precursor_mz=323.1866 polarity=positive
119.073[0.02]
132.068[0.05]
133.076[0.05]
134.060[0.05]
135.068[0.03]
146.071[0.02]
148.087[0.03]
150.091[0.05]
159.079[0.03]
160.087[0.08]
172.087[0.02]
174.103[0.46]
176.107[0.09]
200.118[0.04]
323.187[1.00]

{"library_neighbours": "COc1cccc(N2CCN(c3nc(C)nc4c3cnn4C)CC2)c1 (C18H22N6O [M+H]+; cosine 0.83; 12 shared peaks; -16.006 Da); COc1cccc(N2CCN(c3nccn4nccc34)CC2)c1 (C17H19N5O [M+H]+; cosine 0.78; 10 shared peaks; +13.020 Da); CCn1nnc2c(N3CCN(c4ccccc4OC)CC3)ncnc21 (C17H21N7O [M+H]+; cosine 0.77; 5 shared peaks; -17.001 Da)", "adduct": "[M+H]+", "neutral_mass": "322.1794", "formula": "C19H22N4O", "fragments": "176.107 C11H14NO+, 174.103 C10H12N3+, 160.087 C9H10N3+", "rdbe": "11", "smiles": "COc1cccc(N2CCN(c3nc4ccccc4n3C)CC2)c1", "instrument": "Orbitrap ID-X", "collision_energy": "NCE 20/45/60 merged"}
